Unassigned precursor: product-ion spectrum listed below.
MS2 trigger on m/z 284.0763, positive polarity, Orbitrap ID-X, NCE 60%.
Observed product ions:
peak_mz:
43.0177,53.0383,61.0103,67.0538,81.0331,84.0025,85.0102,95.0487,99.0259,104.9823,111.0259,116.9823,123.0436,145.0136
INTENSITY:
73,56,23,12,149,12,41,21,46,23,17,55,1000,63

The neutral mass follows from [M+H-H2O]+ as 284.0763 + 17.0033 = 301.0796 Da.
Only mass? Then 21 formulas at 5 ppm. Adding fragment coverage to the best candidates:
C10H17F2NO5S +0.1 ppm, 91%
C9H15F3N3O3P -2.4 ppm, 86%
C13H19NO3S2 -3.5 ppm, 100%
C13H16FNO4S +3.9 ppm, 91%
Fragment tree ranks C13H19NO3S2 first (-3.5 ppm, RDBE 5).
Reading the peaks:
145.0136 C6H9S2+, loss of C7H9NO2
123.0436 C7H7O2+, loss of C6H11NS2
81.0331 C5H5O+, loss of C8H13NOS2
53.0383 C4H5+, loss of C9H13NO2S2
43.0177 C2H3O+, loss of C11H15NOS2
Likely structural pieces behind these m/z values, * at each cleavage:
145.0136 *CC1(*)CSCCSC1
123.0436 *C(=O)c1cc(C)oc1C
Final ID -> S1CCSCC(O)(CNC(=O)c2cc(C)oc2C)C1 | C13H19NO3S2
